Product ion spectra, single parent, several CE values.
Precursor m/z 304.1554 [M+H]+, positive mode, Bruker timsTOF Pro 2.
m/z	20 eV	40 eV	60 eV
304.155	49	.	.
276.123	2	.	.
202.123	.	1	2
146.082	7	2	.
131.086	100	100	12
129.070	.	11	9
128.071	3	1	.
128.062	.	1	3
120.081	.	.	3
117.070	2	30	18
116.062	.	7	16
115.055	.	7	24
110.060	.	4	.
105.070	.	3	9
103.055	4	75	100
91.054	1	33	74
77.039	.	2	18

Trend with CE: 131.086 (C10H11+) dominant early, 103.055 (C8H7+) dominant late.
Product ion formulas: 131.086 C10H11+, 129.070 C10H9+, 117.070 C9H9+, 116.062 C9H8+, 115.055 C9H7+, 103.055 C8H7+, 91.054 C7H7+, 77.039 C6H5+
Which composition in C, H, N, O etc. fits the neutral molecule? C17H21NO4
Putative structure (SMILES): O=C(O)C1(O)CCN(C(=O)C2(c3ccccc3)CCC2)CC1
